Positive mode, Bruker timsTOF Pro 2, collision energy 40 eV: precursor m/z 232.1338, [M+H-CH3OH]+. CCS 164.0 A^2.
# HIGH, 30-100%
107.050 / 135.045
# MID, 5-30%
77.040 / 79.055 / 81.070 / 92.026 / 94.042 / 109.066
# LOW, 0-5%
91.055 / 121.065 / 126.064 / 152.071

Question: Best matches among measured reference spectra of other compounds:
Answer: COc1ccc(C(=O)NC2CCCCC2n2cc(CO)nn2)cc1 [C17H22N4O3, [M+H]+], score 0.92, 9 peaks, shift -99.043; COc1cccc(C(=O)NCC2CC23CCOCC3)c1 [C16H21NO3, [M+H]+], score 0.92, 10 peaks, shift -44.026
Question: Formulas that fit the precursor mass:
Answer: C15H21NO3 (+2.3 ppm), C13H23F2NS (+3.1 ppm), C10H22ClN5O (+5.5 ppm), C13H18FN5 (-7.2 ppm); 8 CHNOPSFCl formulas within 10 ppm
Question: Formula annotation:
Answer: C15H21NO3
Question: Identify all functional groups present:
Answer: amide; methoxy; benzene ring
Question: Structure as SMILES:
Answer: C1CCC1(CCNC(=O)c1cccc(OC)c1)OC
